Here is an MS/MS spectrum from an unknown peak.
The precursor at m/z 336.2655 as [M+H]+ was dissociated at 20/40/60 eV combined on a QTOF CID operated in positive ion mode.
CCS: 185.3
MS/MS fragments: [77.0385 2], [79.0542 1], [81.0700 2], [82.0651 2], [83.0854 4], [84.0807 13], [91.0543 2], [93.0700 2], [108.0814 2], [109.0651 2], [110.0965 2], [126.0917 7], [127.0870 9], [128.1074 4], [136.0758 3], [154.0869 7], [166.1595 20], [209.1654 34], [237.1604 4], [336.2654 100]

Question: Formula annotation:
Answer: C19H33N3O2
Question: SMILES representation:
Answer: O=C(NC1CCN(C2CCCCC2)CC1)N1CCC2CCC(O)C21
